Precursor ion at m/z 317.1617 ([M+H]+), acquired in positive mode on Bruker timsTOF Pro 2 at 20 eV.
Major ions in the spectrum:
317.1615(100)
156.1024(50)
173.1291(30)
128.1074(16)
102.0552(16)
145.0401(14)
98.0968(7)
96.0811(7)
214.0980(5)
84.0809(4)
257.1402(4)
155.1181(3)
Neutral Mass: 316.1535
Precursor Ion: C16H21N4O3+
Fragments: 173.1291 C8H17N2O2+, 156.1024 C8H14NO2+, 128.1074 C7H14NO+
Diagnostic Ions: 84.0809 = tetrahydropyridinium (piperidine type)
Formula: C16H20N4O3
Rdbe: 9
Groups: amide, methoxy, benzene ring, piperidine, pyrazole
Smiles: COCC(=O)N1CCC(NC(=O)c2n[nH]c3ccccc23)CC1
